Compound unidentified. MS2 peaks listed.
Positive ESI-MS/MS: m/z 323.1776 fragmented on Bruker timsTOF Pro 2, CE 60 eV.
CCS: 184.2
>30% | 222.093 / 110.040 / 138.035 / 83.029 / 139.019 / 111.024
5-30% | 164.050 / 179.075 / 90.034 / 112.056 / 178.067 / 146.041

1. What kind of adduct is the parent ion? [M+H]+
2. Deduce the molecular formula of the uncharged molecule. C17H23FN2O3
3. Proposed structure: CC(C)(C)C(=O)Nc1ccc(F)c(C(=O)NC2CCCOC2)c1
